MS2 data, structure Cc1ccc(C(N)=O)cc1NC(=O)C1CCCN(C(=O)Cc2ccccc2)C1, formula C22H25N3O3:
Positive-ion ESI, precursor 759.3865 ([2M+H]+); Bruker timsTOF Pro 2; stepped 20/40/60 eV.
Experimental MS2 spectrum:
84.081 / 3 [C5H10N+]
112.077 / 9 [C6H10NO+]
230.118 / 11 [C14H16NO2+]
252.101 / 5
262.156 / 14 [C14H20N3O2+]
363.171 / 75 [C22H23N2O3+]
380.197 / 100 [C22H26N3O3+]
Ion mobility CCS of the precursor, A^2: 267.5
